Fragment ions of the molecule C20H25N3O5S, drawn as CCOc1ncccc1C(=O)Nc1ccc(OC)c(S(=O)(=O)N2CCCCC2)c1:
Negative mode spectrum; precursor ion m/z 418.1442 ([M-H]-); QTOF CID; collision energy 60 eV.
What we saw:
msms = [(94.0298,24),(106.0297,18),(107.0369,44),(107.0407,12),(122.0248,10),(134.0246,100),(149.0112,48),(281.0651,12)]
